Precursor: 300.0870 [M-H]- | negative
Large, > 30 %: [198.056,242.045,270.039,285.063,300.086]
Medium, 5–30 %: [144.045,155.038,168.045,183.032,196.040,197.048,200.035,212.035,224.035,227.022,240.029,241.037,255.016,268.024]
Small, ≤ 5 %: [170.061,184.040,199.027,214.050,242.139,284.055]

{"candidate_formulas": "C14H17F2NO2S (-1.8 ppm), C11H15F4NO4 (+1.8 ppm), C11H24ClNO2S2 (+1.9 ppm), C16H15NO5 (-2.5 ppm), C7H17F2N7S2 (-4.0 ppm); 18 CHNOPSFCl formulas within 5 ppm", "formula": "C16H15NO5", "fragments": "285.063 C15H11NO5-, 270.039 C14H8NO5-, 242.045 C13H8NO4-, 241.037 C13H7NO4-, 240.029 C13H6NO4-, 224.035 C13H6NO3-", "neutral_losses": "CH3 (a methyl radical) to 285.063", "class": "Quinolines and derivatives / Benzoquinolines", "np_class": "Alkaloids / Anthranilic acid alkaloids", "name": "1,5-dihydroxy-2,3-dimethoxy-10-methyl-9-acridone", "smiles": "COc1cc2c(c(O)c1OC)c(=O)c1cccc(O)c1n2C", "instrument": "Orbitrap ID-X, MSn scans merged into one pseudo-MS2", "collision_energy": "stepped or merged NCE 20/30/40/60"}
